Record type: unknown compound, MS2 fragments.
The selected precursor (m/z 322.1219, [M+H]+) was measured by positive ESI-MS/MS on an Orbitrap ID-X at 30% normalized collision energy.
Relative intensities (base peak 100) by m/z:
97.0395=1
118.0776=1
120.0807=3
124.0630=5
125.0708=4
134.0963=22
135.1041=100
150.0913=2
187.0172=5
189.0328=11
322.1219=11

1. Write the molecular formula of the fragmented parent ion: C15H20N3O3S+
2. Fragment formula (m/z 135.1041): C9H13N+
3. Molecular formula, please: C15H19N3O3S
4. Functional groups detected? aniline nitrogen, sulfonamide, benzene ring, pyrazole
5. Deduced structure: Cc1cccc(N(C)S(=O)(=O)c2cnn3c2OCCC3)c1C
6. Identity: N-(2,3-dimethylphenyl)-N-methyl-5H,6H,7H-pyrazolo[3,2-b][1,3]oxazine-3-sulfonamide
